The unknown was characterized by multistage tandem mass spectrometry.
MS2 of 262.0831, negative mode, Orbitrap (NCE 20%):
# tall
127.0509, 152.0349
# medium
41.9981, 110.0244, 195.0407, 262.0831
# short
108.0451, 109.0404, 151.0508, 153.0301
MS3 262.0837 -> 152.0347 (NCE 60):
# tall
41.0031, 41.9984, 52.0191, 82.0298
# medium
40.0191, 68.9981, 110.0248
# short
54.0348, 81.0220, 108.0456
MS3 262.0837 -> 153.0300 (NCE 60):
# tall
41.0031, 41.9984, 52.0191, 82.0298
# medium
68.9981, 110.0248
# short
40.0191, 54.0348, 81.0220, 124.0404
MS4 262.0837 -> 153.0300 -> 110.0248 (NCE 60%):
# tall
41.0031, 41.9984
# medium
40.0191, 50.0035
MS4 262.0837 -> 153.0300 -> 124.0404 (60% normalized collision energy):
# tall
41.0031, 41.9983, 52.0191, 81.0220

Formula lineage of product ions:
C12H12N3O4- -(C6H7NO)-> C6H5N2O3- -(CHNO)-> C5H4NO2-
- By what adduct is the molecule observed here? [M-H]-
- Composition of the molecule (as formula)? C12H13N3O4
- Any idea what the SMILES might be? O=C1CCC(NC(=O)c2conc2C2CC2)C(=O)N1
